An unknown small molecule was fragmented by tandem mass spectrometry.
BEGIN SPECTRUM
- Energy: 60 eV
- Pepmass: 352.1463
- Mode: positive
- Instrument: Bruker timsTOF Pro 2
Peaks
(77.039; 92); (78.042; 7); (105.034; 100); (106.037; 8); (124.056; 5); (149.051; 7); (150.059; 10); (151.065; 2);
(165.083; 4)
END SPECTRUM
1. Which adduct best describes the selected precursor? [M+H]+
2. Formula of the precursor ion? C20H19FN3O2+
3. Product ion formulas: 150.059 C8H7FN2+, 149.051 C8H6FN2+, 77.039 C6H5+
4. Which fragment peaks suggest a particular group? 77.039 = phenyl
5. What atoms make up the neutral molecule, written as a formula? C20H18FN3O2
6. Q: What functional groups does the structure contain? amide; aniline nitrogen; benzene ring; aryl fluoride
7. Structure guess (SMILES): Cc1noc(-c2ccccc2)c1C(=O)N1CCN(C)c2ccc(F)cc21
